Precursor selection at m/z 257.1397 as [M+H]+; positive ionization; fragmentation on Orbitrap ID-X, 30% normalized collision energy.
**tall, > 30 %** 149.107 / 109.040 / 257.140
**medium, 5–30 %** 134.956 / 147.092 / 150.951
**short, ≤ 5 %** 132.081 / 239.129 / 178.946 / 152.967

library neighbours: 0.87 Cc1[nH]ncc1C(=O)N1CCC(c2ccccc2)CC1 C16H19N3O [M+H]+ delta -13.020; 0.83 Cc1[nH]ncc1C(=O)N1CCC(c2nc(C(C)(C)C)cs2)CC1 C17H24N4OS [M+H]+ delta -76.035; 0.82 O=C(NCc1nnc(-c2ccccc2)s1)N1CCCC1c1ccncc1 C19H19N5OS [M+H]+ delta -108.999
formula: C14H16N4O
groups: amide, pyridine, pyrrolidine, pyrazole
smiles: Cc1[nH]ncc1C(=O)N1CCCC1c1cccnc1
